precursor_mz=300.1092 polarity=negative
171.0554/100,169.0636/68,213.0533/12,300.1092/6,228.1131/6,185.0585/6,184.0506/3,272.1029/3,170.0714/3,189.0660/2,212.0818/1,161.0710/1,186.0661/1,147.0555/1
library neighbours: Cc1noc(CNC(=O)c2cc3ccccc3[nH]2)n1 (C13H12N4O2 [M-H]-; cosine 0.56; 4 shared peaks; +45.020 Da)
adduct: [M-H]-
candidate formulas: C9H24ClN5S2 (+1.0 ppm), C11H19ClF3N3O (-1.3 ppm), C14H15N5O3 (-3.4 ppm); 16 CHNOPSFCl formulas within 5 ppm
formula: C14H15N5O3
groups: amide; methoxy; benzene ring
smiles: COCCNC(=O)c1nnn2c1c(=O)[nH]c1cc(C)ccc12
name: N-(2-METHOXYETHYL)-7-METHYL-4-OXO-4H,5H-[1,2,3]TRIAZOLO[1,5-A]QUINOXALINE-3-CARBOXAMIDE
instrument: Orbitrap ID-X
collision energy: NCE 30%
